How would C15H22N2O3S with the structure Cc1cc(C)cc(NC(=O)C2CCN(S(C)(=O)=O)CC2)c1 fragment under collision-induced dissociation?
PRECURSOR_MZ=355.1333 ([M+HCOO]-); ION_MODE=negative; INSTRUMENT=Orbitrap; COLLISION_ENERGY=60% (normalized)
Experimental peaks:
strong (>30%): 93.996 [CH4NO2S-] 120.081 [C8H10N-]
medium (5-30%): 44.998 78.973 [HNO2S-] 78.985 [CH3O2S-] 231.150 [C14H19N2O-]
weak (<5%): 63.962 [O2S-]
